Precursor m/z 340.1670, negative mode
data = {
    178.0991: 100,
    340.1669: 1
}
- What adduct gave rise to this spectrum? [M-H]-
- Monoisotopic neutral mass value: 341.1739
- Suggest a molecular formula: C19H23N3O3
- Top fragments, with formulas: 178.0991 C9H12N3O-
- Substructure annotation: carboxylic acid, amide, benzene ring, pyrazole
- Structure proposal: CC(CNC(=O)c1ccnn1C1CCCC1)(C(=O)O)c1ccccc1
- Instrument: Bruker timsTOF Pro 2
- Collision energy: 20 eV
- CCS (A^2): 183.1
